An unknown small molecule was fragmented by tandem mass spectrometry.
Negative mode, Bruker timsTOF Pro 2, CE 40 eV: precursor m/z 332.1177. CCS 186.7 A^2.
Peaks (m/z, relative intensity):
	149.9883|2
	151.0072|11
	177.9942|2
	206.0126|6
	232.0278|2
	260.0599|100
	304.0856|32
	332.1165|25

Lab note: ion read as [M-H]-, so M = 332.1177 + 1.0073 = 333.1250 Da.
Candidates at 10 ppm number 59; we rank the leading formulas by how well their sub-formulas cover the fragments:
C14H23NO6S +1.1 ppm, 100%
C17H20ClN3O2 +1.7 ppm, 100%
C16H20N3O3P +2.2 ppm, 100%
In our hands C17H20ClN3O2 and C14H23NO6S covered the product ions equally; we went with C17H20ClN3O2 (+1.7 ppm, RDBE 9).
Assign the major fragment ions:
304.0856 C15H15ClN3O2-, loss of ethylene (C2H4)
260.0599 C13H11ClN3O-, loss of C4H8O
206.0126 C9H5ClN3O-, loss of C8H14O
151.0072 C7H4ClN2-, loss of C10H15NO2
Fragment-to-structure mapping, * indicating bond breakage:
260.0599 *C1CCN(C(=O)c2n[nH]c3ccc(Cl)cc23)CC1
151.0072 *c1n[nH]c2ccc(Cl)cc12
It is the C17H20ClN3O2 compound drawn as O=C(c1n[nH]c2ccc(Cl)cc12)N1CCC(OC2CCC2)CC1.
